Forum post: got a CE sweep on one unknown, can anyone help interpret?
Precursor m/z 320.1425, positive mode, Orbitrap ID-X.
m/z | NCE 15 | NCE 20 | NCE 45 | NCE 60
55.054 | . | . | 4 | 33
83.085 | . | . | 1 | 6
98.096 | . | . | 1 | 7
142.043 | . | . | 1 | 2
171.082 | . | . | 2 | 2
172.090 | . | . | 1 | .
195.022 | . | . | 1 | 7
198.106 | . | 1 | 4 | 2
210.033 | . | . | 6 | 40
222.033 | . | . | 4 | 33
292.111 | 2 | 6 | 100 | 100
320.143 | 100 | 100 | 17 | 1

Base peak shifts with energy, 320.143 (C16H22N3O2S+) first, then 292.111 (C14H18N3O2S+) at the top of the ramp.
Adduct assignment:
[M+H]+
Chemical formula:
C16H21N3O2S
Structure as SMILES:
CCOC(=O)c1sc2ncnc(N3CCCC(C)C3)c2c1C
Name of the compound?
ethyl 5-methyl-4-(3-methyl-1-piperidinyl)thieno[2,3-d]pyrimidine-6-carboxylate
